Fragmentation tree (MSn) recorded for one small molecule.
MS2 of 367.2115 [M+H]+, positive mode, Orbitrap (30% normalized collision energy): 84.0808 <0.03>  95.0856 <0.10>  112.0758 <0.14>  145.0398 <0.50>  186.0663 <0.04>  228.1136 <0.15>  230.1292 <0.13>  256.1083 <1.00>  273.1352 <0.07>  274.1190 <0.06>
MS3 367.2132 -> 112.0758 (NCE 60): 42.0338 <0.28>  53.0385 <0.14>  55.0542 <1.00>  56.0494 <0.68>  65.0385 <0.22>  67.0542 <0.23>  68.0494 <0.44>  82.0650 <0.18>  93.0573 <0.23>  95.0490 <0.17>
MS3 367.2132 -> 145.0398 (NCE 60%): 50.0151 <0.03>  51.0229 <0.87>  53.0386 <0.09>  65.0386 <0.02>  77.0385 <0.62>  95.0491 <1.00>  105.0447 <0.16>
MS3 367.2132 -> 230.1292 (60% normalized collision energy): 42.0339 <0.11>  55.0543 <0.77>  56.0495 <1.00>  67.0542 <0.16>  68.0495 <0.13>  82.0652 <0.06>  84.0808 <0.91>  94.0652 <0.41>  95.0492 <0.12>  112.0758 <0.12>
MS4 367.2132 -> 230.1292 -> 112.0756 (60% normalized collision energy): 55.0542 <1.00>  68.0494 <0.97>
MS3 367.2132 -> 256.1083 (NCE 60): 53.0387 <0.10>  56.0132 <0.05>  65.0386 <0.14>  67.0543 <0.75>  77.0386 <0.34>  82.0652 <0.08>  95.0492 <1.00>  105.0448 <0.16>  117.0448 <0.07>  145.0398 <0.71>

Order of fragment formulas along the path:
C21H27N4O2+ -(C15H17N3O)-> C6H10NO+
C21H27N4O2+ -(C13H22N2O)-> C8H5N2O+
C21H27N4O2+ -(C8H11NO)-> C13H16N3O+ -(C7H6N2)-> C6H10NO+
C21H27N4O2+ -(C7H13N)-> C14H14N3O2+
FORMULA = C21H26N4O2
NAME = N-[2-(cyclopent-1-en-1-yl)ethyl]-4-(3-phenyl-1,2,4-oxadiazol-5-yl)piperidine-1-carboxamide
SMILES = O=C(NCCC1=CCCC1)N1CCC(c2nc(-c3ccccc3)no2)CC1
